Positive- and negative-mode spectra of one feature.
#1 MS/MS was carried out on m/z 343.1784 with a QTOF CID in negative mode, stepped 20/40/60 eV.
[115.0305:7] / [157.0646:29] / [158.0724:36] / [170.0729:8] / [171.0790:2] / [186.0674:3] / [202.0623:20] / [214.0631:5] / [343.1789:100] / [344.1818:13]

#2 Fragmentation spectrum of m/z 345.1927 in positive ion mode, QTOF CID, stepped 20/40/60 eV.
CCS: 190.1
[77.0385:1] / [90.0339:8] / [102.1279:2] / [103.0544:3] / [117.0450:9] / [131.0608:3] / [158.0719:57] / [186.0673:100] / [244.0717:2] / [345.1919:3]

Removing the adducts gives 344.1857 from 343.1784 as [M-H]-; 344.1854 from 345.1927 as [M+H]+.
1. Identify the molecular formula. C18H24N4O3
2. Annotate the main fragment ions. from the [M+H]+ precursor, 186.0673 C10H8N3O+; 158.0719 C9H8N3+
3. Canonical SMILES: Cc1nc(-c2cccc(C(=O)OCC(=O)N(C(C)C)C(C)C)c2)n[nH]1
4. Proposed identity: [bis(propan-2-yl)carbamoyl]methyl 3-(5-methyl-1H-1,2,4-triazol-3-yl)benzoate
